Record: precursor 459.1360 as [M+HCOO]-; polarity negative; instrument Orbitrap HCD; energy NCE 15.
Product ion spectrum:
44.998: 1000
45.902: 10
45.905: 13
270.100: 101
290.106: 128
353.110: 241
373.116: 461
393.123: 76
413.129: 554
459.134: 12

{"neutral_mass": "414.1378", "candidate_formulas": "C17H20F6N2O3 (0.0 ppm), C13H19F5N8S (+1.1 ppm), C20H23ClN6S (-3.7 ppm), C23H19ClN6 (+4.4 ppm); 95 CHNOPSFCl formulas within 5 ppm", "formula": "C17H20F6N2O3", "precursor_ion": "C18H21F6N2O5-", "fragments": "413.129 C17H19F6N2O3-; 393.123 C17H18F5N2O3-; 373.116 C17H17F4N2O3-; 353.110 C15H15F6N2O-", "class": "Benzenoids > Benzene and substituted derivatives > Benzoic acids and derivatives", "name": "flecainide", "smiles": "O=C(NCC1CCCCN1)c1cc(OCC(F)(F)F)ccc1OCC(F)(F)F"}
